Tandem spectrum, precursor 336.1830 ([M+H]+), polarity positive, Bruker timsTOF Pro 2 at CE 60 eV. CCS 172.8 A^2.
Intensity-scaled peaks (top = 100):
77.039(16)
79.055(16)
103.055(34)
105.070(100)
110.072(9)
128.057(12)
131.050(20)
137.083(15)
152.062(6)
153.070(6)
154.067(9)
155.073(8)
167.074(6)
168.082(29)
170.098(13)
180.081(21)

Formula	C19H21N5O
Groups	amide; benzene ring
Smiles	c1ccccc1CCn1cccc1C(=O)N1CCn2c(C)nnc2C1
